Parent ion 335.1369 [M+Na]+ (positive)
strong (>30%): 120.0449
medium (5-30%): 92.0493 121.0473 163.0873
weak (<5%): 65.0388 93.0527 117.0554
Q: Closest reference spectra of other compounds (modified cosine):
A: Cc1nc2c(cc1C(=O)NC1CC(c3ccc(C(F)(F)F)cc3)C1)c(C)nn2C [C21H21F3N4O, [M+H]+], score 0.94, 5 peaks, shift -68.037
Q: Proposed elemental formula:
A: C18H20N2O3
Q: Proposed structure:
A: c1cc(C)cc(C(=O)Nc2ccc(C(=O)NCCO)cc2)c1C
Q: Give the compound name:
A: N-{4-[(2-hydroxyethyl)carbamoyl]phenyl}-2,5-dimethylbenzamide
Q: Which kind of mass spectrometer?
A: Bruker timsTOF Pro 2
Q: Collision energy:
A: 60 eV
Q: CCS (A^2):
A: 190.5
